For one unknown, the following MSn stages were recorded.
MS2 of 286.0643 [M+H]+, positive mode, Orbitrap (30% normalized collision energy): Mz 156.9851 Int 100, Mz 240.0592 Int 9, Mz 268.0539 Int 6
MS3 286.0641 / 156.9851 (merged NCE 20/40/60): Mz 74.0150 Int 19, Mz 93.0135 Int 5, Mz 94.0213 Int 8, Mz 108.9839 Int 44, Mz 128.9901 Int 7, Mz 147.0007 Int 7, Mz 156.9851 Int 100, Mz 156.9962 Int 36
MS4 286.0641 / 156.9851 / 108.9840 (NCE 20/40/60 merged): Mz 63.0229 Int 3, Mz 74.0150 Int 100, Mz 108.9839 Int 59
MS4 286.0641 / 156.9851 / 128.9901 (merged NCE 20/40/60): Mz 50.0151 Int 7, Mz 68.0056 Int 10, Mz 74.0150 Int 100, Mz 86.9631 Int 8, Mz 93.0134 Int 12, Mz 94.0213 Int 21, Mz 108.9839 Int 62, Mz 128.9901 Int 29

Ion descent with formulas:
C13H14ClFNO3+, minus C6H11NO2 gives C7H3ClFO+, minus CHFO gives C6H2Cl+
C13H14ClFNO3+, minus C6H11NO2 gives C7H3ClFO+, minus CO gives C6H3ClF+
Chemical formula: C13H13ClFNO3. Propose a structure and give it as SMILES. O=C(O)C1CCCN(C(=O)c2c(F)cccc2Cl)C1.
